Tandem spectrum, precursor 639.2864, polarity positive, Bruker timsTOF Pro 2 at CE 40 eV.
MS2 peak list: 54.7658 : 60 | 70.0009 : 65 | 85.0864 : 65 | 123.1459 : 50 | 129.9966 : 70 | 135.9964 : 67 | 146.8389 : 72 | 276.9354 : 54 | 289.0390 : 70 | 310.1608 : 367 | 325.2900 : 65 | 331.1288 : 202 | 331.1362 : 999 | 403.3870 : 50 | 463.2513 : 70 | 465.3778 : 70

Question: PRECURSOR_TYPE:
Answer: [2M+Na]+
Question: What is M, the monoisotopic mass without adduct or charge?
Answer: 308.1485
Question: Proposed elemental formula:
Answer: C14H20N4O4
Question: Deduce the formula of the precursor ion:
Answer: C28H40N8NaO8+
Question: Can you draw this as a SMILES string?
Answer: CCc1noc(COC2CN(C(=O)C3CC(=O)N(C)C3)C2)n1
